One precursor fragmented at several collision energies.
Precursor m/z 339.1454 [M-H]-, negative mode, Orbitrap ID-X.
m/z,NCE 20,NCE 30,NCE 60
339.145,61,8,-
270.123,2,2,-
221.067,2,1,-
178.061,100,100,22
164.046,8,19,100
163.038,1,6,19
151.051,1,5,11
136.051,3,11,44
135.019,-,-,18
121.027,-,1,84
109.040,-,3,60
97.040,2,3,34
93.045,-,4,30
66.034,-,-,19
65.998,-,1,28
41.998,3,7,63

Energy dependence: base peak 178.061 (C8H8N3O2-) at low CE -> 164.046 (C7H6N3O2-) at high CE.
{"formula": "C18H20N4O3", "smiles": "Cc1noc2nc(C)n(CC(=O)NCCc3ccc(C)cc3)c(=O)c12", "name": "2-{3,6-DIMETHYL-4-OXO-4H,5H-[1,2]OXAZOLO[5,4-D]PYRIMIDIN-5-YL}-N-[2-(4-METHYLPHENYL)ETHYL]ACETAMIDE"}
